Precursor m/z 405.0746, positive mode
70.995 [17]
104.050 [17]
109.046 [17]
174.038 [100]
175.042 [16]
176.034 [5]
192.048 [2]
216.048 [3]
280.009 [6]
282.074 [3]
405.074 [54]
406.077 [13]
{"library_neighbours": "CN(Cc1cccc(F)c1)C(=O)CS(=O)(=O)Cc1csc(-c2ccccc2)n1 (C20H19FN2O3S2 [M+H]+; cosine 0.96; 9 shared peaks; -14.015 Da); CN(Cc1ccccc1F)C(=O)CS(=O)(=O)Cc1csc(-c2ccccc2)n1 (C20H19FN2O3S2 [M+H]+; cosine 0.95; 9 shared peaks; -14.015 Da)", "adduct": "[M+H]+", "candidate_formulas": "C19H17FN2O3S2 (+2.1 ppm), C14H18ClFN6OS2 (+4.2 ppm), C10H14F6N2O8 (+4.7 ppm), C23H13FO6 (-5.7 ppm); 246 CHNOPSFCl formulas within 10 ppm", "formula": "C19H17FN2O3S2", "smiles": "O=C(CS(=O)(=O)Cc1csc(-c2ccccc2)n1)NCc1ccccc1F", "instrument": "Bruker timsTOF Pro 2", "collision_energy": "20/40/60 eV combined", "ccs": "188.9"}
